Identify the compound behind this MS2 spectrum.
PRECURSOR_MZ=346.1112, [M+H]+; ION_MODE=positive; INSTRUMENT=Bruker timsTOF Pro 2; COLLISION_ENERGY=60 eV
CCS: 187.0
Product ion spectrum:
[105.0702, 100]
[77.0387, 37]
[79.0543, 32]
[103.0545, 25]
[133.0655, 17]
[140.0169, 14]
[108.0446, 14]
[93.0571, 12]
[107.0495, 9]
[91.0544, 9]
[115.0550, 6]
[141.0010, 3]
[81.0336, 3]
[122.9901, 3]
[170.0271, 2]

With [M+H]+ as the ion type, we get M = 346.1112 - 1.0073 = 345.1039.
Taking C18H19NO4S from the 75 candidates at 10 ppm (+1.3 ppm error, RDBE 10).
Assign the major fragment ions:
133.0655 C9H9O+, loss of C9H11NO3S
105.0702 C8H9+, loss of C10H11NO4S
103.0545 C8H7+, loss of C10H13NO4S
79.0543 C6H7+, loss of C12H13NO4S
77.0387 C6H5+, loss of C12H15NO4S; phenyl
Matched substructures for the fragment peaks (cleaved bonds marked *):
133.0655 *C1COc2ccccc2C1
Answer: C18H19NO4S, c1cccc2c1OCC(C(=O)Nc1ccc(S(=O)(=O)CC)cc1)C2
